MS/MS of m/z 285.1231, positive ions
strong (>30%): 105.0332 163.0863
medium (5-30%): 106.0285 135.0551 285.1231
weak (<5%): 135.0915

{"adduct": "[M+H]+", "formula": "C16H16N2O3", "smiles": "O=C(NCCCOC(=O)c1ccccc1)c1ccncc1", "instrument": "Orbitrap ID-X", "collision_energy": "NCE 30"}
